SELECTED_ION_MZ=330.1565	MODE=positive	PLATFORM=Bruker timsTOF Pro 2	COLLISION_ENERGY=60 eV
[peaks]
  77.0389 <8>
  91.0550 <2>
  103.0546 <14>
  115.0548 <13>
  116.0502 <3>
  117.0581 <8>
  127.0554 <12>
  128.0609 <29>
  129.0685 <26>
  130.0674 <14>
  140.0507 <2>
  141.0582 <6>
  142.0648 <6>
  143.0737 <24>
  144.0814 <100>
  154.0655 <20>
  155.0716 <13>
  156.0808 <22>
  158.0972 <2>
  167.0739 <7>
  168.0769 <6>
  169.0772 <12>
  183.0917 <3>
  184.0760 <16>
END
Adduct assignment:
[M+H]+
Neutral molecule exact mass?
329.1488
Which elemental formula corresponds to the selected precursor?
C16H20N5O3+
What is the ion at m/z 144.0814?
C10H10N+
Formula:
C16H19N5O3
Unsaturation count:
10
Give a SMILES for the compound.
n1(-c2cccc3c2CCN(C(=O)NCC)C3)nnc(C(=O)O)c1C
Name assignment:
1-[2-(ethylcarbamoyl)-1,2,3,4-tetrahydroisoquinolin-5-yl]-5-methyl-1H-1,2,3-triazole-4-carboxylic acid
